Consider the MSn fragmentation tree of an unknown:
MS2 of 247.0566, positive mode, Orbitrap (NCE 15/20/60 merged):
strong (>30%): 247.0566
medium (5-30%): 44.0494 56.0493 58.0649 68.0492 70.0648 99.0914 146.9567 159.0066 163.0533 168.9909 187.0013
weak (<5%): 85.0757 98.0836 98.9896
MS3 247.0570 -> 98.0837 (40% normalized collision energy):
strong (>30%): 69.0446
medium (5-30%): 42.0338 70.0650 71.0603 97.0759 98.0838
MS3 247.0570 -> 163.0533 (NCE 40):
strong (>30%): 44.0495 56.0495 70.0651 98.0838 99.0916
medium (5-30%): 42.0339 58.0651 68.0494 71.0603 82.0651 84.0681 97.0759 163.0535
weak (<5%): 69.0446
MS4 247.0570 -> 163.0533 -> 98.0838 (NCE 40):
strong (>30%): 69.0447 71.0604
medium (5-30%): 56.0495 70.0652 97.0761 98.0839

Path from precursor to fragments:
C9H15N2O2S2+ -(C4H5O2S2)-> C5H10N2+
C9H15N2O2S2+ -(C4H4S)-> C5H11N2O2S+ -(HO2S)-> C5H10N2+
- What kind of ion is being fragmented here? [M+H]+
- Which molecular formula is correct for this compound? C9H14N2O2S2
- Report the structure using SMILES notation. O=S(=O)(c1cccs1)N1CCCNCC1
- Exam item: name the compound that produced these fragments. 1-(THIOPHENE-2-SULFONYL)-1,4-DIAZEPANE
